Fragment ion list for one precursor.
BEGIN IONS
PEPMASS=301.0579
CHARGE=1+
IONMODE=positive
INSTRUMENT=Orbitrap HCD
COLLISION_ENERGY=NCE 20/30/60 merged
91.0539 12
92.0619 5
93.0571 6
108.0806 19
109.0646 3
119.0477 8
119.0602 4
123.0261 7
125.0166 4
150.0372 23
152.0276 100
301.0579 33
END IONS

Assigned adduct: [M+H]+. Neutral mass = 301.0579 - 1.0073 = 300.0506 Da.
A 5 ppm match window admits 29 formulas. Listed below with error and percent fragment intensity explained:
C8H11F3N4O3S +0.8 ppm, 100%
C14H12N4S2 +1.0 ppm, 98%
C11H13FN4OS2 -2.9 ppm, 100%
Tie-break: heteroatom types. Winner C14H12N4S2 (+1.0 ppm, RDBE 11); runner-up C8H11F3N4O3S needs more element kinds.
Explained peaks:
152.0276 C6H6N3S+, loss of C8H7NS
150.0372 C8H8NS+, loss of C6H5N3S
108.0806 C7H10N+, loss of C7H3N3S2
93.0571 C6H7N+, loss of C8H6N3S2
91.0539 C7H7+, loss of C7H6N4S2
The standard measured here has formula C14H12N4S2 and structure Cc1ccc(NC(=S)Nc2ccc3nsnc3c2)cc1.
